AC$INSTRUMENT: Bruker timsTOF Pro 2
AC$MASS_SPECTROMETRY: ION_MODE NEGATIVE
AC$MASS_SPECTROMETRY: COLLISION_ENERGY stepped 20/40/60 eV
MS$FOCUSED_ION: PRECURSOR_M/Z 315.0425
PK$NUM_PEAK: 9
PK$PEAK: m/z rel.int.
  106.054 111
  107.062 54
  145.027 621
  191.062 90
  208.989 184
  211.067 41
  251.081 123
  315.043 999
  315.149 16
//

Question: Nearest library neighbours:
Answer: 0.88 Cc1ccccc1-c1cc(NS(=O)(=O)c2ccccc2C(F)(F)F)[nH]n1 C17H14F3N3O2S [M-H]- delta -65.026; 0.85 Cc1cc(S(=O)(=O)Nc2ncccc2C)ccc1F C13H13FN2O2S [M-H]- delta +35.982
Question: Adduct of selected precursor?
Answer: [M-H]-
Question: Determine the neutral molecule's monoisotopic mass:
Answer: 316.0493
Question: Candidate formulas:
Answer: C13H11F3N2O2S (+1.4 ppm), C9H15Cl2FN4O3 (-2.4 ppm), C12H16ClF3O2S (-4.4 ppm), C13H8F4N2O3 (+8.5 ppm); 85 CHNOPSFCl formulas within 10 ppm
Question: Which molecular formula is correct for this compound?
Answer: C13H11F3N2O2S
Question: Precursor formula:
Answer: C13H10F3N2O2S-
Question: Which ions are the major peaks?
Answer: 208.989 C7H4F3O2S-; 145.027 C7H4F3-; 107.062 C6H7N2-; 106.054 C6H6N2-
Question: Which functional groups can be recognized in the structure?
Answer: sulfonamide, benzene ring, pyridine, trifluoromethyl
Question: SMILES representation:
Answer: Cc1ccncc1NS(=O)(=O)c1ccccc1C(F)(F)F
